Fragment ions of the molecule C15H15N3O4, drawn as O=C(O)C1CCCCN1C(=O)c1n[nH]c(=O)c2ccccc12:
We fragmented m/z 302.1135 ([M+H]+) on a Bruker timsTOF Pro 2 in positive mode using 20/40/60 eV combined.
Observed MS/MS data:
- 84.0809;46 C5H10N+
- 90.0339;86 C6H4N+
- 117.0452;35 C7H5N2+
- 130.0863;5 C6H12NO2+
- 145.0403;100 C8H5N2O+
- 173.0352;47 C9H5N2O2+
- 256.1085;97 C14H14N3O2+
- 284.1028;2 C15H14N3O3+
- 302.1139;90 C15H16N3O4+
CCS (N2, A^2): 164.8
